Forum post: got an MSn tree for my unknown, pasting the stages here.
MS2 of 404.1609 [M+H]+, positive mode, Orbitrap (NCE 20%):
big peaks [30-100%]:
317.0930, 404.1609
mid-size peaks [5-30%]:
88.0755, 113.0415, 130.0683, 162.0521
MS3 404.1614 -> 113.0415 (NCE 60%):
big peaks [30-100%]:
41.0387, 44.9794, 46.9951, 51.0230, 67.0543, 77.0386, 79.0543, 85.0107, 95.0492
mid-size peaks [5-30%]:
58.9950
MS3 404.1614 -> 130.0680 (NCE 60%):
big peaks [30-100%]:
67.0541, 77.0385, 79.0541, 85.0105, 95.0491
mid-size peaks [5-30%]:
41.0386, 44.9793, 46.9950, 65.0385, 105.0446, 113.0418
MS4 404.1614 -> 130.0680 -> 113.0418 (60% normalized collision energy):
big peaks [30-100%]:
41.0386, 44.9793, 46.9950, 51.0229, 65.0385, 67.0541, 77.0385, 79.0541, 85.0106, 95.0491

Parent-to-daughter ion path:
C18H25F3N3O2S+ -(C12H16F3N3O2)-> C6H9S+
C18H25F3N3O2S+ -(C12H13F3N2O2)-> C6H12NS+ -(H3N)-> C6H9S+
Identify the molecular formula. C18H24F3N3O2S
Tentative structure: O=C(NCC1(N2CCOCC2)CCSCC1)Nc1ccccc1C(F)(F)F
